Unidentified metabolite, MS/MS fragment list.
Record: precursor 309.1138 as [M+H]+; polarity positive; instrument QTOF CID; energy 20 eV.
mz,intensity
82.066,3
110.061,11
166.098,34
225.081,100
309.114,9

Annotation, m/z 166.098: C8H12N3O+. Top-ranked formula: C12H16N6O2S. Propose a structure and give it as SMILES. c1(C2CCCN2CC(=O)Nc2nnc(C)s2)noc(C)n1. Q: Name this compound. 2-[2-(5-methyl-1,2,4-oxadiazol-3-yl)pyrrolidin-1-yl]-N-(5-methyl-1,3,4-thiadiazol-2-yl)acetamide.
